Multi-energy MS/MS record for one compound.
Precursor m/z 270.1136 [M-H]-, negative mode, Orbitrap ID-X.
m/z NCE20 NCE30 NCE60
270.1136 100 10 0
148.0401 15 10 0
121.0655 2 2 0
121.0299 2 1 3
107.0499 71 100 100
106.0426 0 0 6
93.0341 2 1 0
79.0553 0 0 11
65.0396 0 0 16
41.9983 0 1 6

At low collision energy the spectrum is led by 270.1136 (C16H16NO3-); at high energy, 107.0499 (C7H7O-) takes over.
Peak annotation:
148.0401 C8H6NO2-, 107.0499 C7H7O-, 79.0553 C6H7-, 65.0396 C5H5-
Identify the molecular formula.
C16H17NO3
Enter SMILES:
COc1cccc(CNC(=O)Cc2cccc(O)c2)c1
